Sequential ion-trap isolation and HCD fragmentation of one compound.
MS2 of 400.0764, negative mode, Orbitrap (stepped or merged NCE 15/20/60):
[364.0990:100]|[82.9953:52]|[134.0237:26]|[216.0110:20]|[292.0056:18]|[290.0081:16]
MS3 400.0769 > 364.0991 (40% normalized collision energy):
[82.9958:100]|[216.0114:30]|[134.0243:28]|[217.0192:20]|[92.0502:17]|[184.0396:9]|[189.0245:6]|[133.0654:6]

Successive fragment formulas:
C21H19ClNO3S- -(ClH)-> C21H18NO3S-
What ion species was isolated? [M+Cl]-. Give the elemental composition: C21H19NO3S. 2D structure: Cc1ccc(C(=O)COc2cccc(NC(=O)c3cccs3)c2)cc1C.
